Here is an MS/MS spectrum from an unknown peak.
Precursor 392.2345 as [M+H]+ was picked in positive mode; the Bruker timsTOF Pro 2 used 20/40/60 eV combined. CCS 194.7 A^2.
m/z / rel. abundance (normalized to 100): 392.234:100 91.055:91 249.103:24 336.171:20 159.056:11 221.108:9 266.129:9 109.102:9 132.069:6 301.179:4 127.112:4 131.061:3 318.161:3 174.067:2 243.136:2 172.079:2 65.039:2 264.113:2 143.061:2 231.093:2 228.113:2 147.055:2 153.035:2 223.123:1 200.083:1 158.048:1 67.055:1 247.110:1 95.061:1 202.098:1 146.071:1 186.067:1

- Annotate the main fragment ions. 336.171 C20H22N3O2+; 266.129 C16H16N3O+; 249.103 C16H13N2O+; 159.056 C9H7N2O+; 91.055 C7H7+
- Lost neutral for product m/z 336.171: C4H8
- What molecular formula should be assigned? C24H29N3O2
- Predicted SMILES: C(c1ccccc1)N(Cc1cc(=O)n2ccccc2n1)C1CC(C)(C)OC1(C)C
